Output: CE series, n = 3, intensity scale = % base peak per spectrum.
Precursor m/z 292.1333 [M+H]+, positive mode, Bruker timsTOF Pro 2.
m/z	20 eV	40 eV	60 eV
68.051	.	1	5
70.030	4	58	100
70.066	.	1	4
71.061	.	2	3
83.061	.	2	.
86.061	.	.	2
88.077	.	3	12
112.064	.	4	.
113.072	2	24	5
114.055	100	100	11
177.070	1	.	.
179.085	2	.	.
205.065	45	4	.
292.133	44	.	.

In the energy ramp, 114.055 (C5H8NO2+) starts as the base peak and 70.030 (C3H4NO+) ends as it.
For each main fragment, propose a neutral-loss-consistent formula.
205.065 C7H13N2O3S+, 114.055 C5H8NO2+, 113.072 C5H9N2O+, 88.077 C4H10NO+, 70.030 C3H4NO+
What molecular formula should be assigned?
C11H21N3O4S
Deduced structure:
CCS(=O)(=O)N1CCN(C(=O)N2CCOCC2)CC1
Compound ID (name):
4-[4-(ethanesulfonyl)piperazine-1-carbonyl]morpholine
